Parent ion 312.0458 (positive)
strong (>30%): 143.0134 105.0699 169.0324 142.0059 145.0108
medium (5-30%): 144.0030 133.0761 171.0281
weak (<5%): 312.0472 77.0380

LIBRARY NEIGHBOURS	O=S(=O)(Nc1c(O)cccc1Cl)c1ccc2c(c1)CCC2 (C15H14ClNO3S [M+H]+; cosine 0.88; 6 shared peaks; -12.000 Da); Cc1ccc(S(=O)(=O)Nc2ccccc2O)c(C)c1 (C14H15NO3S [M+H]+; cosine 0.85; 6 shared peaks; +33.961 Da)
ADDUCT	[M+H]+
NEUTRAL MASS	311.0383
FORMULA	C14H14ClNO3S
FRAGMENTS	169.0324 C8H9O2S+; 142.0059 C6H5ClNO+; 105.0699 C8H9+
SMILES	Cc1ccc(S(=O)(=O)Nc2cc(Cl)ccc2O)cc1C
INSTRUMENT	Bruker timsTOF Pro 2
COLLISION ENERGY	20 eV
CCS	171.9
